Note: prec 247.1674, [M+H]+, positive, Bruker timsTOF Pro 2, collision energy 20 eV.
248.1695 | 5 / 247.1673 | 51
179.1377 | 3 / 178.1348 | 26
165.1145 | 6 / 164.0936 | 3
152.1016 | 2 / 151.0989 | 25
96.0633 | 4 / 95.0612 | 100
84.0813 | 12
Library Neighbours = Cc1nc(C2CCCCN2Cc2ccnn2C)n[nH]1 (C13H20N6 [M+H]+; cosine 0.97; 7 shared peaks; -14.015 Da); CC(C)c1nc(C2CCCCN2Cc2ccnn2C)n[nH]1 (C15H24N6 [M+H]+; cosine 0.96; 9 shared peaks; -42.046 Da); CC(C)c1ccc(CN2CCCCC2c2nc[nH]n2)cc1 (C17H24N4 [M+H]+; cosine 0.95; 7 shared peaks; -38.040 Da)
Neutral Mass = 246.1593
Candidate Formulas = C9H19FN6O (-1.3 ppm), C12H18N6 (+3.4 ppm), C11H23ClN4 (-4.1 ppm); 6 CHNOPSFCl formulas within 10 ppm
Formula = C12H18N6
Fragments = 178.1348 C10H16N3+, 151.0989 C7H11N4+, 95.0612 C5H7N2+
Diagnostic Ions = 84.0813 = tetrahydropyridinium (piperidine type)
Smiles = n1(C)nccc1CN1CCCCC1c1nc[nH]n1
Name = 1-[(1-methyl-1H-pyrazol-5-yl)methyl]-2-(1H-1,2,4-triazol-3-yl)piperidine
